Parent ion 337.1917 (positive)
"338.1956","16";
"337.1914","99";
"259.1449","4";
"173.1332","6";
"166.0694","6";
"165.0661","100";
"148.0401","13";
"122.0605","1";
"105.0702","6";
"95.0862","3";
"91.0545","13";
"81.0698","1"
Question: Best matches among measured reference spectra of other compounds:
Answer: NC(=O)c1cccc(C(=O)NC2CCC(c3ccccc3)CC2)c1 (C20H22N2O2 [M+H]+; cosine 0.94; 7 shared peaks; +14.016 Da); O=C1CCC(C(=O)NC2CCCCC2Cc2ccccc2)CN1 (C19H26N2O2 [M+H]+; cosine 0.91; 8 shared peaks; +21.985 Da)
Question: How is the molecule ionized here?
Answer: [M+H]+
Question: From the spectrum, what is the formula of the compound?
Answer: C21H24N2O2
Question: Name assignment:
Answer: N1-[(1-phenylcyclohexyl)methyl]benzene-1,3-dicarboxamide
Question: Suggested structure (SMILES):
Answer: NC(=O)c1cccc(C(=O)NCC2(c3ccccc3)CCCCC2)c1
Question: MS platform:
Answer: Bruker timsTOF Pro 2
Question: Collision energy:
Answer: 20 eV
Question: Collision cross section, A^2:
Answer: 184.6
